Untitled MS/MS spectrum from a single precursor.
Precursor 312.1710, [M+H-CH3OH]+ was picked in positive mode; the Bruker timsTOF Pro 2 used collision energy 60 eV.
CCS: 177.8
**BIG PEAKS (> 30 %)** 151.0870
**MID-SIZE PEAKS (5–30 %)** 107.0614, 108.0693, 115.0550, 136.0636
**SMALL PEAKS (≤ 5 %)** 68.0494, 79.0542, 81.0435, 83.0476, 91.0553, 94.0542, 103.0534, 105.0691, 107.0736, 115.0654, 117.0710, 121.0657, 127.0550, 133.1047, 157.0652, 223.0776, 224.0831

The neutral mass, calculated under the [M+H-CH3OH]+ assumption, is 312.1710 + 31.0189 = 343.1899 Da.
Elemental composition C19H25N3O3 (+1.0 ppm, RDBE 9), picked from 38 formulas within 10 ppm.
Fragment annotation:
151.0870 C8H11N2O+, loss of C10H11NO
136.0636 C7H8N2O+, loss of C11H14NO
115.0550 C9H7+, loss of C9H15N3O2
108.0693 C6H8N2+, loss of C12H14NO2
107.0614 C6H7N2+, loss of C12H15NO2
Best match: methyl 2-methyl-3-{[1-methyl-5-(propan-2-yl)-1H-pyrazol-3-yl]formamido}-3-phenylpropanoate (C19H25N3O3), SMILES COC(=O)C(C)C(NC(=O)c1cc(C(C)C)n(C)n1)c1ccccc1
